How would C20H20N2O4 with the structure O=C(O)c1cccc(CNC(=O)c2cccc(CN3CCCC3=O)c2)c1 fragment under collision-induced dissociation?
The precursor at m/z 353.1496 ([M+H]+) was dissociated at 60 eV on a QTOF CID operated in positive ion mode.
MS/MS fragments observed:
'65.0391','5'
'77.0389','11' C6H5+
'79.0544','7' C6H7+
'89.0391','7' C7H5+
'91.0545','84' C7H7+
'98.0603','13' C5H8NO+
'107.0495','9' C7H7O+
'119.0495','100' C8H7O+
'135.0445','30' C8H7O2+
'144.0809','6' C10H10N+
'178.0776','5'
'202.0864','5' C12H12NO2+
